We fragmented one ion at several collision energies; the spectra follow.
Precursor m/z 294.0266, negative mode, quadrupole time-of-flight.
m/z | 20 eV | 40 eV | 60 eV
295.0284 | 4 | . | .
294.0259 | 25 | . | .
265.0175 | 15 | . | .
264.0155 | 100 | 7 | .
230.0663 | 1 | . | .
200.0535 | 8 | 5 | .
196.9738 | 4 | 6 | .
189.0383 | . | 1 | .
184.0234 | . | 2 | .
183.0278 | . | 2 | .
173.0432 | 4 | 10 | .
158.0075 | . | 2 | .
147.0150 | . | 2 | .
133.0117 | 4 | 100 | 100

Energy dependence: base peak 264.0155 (C12H10NO2S2-) at low CE -> 133.0117 (C8H5S-) at high CE.
Adduct: [M-H]-
Fragments: 264.0155 C12H10NO2S2-; 133.0117 C8H5S-
Formula: C13H13NO3S2
Name: N-[(1R,5S,6R)-3-oxabicyclo[3.1.0]hexan-6-yl]-1-benzothiophene-3-sulfonamide
Smiles: O=S(=O)(NC1C2COCC21)c1csc2ccccc12
